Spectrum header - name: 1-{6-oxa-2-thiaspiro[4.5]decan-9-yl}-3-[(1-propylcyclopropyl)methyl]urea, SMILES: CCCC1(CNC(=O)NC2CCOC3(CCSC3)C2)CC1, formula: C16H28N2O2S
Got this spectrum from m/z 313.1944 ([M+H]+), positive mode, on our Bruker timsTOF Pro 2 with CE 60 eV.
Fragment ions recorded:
(77.0392,98) [C6H5+]  (79.0549,72) [C6H7+]  (85.0115,29) [C4H5S+]  (91.0548,60) [C7H7+]  (93.0704,47) [C7H9+]
(97.0111,87) [C5H5S+]  (99.0264,21) [C5H7S+]  (103.0547,37)  (105.0701,100) [C8H9+]  (111.0268,33) [C6H7S+]
(113.0424,19) [C6H9S+]  (114.1287,23) [C7H16N+]
